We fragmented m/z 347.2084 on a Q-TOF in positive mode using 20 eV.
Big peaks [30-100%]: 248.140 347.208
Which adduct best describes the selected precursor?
[M+H]+
Formulas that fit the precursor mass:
C18H26N4O3 (+1.8 ppm), C16H31N2O4P (-2.9 ppm), C17H30O7 (+5.7 ppm), C16H25F3N4O (+8.9 ppm); 28 CHNOPSFCl formulas within 10 ppm
From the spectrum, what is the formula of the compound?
C18H26N4O3
Precursor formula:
C18H27N4O3+
Annotation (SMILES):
Cc1cc(C(=O)N2CCN(C(C)C(=O)N3CCCC3)CC2)cc(O)n1
Can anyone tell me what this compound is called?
2-[4-(2-hydroxy-6-methylpyridine-4-carbonyl)piperazin-1-yl]-1-(pyrrolidin-1-yl)propan-1-one
